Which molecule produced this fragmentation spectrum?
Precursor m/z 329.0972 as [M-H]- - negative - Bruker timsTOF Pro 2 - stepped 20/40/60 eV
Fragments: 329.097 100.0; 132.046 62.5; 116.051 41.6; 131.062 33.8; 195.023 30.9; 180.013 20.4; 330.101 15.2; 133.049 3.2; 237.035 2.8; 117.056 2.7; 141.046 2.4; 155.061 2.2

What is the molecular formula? C17H18N2O3S. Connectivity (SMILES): Cc1cc(C#N)ccc1S(=O)(=O)NC(CO)Cc1ccccc1.
